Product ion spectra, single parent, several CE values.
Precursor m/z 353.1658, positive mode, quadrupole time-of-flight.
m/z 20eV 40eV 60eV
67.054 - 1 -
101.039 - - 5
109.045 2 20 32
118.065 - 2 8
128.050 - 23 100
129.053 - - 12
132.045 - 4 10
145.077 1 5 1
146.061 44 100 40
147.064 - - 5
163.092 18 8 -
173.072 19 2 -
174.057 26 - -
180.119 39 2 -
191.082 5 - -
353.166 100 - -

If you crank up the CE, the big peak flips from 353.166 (C21H22FN2O2+) to 128.050 (C9H6N+).
- Adduct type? [M+H]+
- Fragment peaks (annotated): 180.119 C11H15FN+, 174.057 C10H8NO2+, 163.092 C11H12F+, 132.045 C8H6NO+, 128.050 C9H6N+, 109.045 C7H6F+
- What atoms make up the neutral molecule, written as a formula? C21H21FN2O2
- Structure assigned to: N-[3-(3-fluorophenyl)cyclopentyl]-2-(2-oxo-2,3-dihydro-1H-indol-3-yl)acetamide
- Enter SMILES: C1(NC(=O)CC2C(=O)Nc3ccccc32)CCC(c2cccc(F)c2)C1
